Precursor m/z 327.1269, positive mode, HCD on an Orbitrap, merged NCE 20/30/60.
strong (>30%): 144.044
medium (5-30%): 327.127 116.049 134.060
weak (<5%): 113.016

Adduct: [M+H]+
Neutral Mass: 326.1201
Candidate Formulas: C16H20ClFN2O2 (-0.3 ppm), C9H19F5N4OS (-1.1 ppm), C17H18N4OS (-1.6 ppm), C8H17F2N8O2P (+4.9 ppm); 24 CHNOPSFCl formulas within 5 ppm
Formula: C17H18N4OS
Fragments: 144.044 C9H6NO+; 116.049 C8H6N+
Smiles: c1cc(C(=O)NC2CCN(c3nccs3)CC2)cc2[nH]ccc12
